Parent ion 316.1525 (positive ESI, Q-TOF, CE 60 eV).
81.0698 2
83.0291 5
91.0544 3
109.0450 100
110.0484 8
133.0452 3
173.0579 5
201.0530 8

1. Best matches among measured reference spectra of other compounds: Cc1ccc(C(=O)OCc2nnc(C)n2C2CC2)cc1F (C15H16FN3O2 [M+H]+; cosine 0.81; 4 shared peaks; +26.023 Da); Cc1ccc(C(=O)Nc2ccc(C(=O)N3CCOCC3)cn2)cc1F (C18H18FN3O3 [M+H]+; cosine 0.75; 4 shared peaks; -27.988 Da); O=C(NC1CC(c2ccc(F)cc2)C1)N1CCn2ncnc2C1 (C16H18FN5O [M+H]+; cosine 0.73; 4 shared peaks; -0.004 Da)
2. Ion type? [M+H]+
3. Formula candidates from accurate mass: C16H20F3NO2 (+1.9 ppm), C16H23F2NOS (-5.1 ppm), C13H24F3NO2S (-8.8 ppm), C22H18FN (+9.2 ppm), C15H26NO2PS (+9.6 ppm); 38 CHNOPSFCl formulas within 10 ppm
4. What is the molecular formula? C16H20F3NO2
5. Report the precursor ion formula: C16H21F3NO2+
6. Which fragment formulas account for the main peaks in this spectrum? 201.0530 C10H8F3O+; 173.0579 C9H8F3+; 91.0544 C7H7+
7. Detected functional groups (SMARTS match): amide; alcohol; benzene ring; trifluoromethyl
8. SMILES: C1CC(CO)C(NC(=O)c2ccc(CCC(F)(F)F)cc2)C1
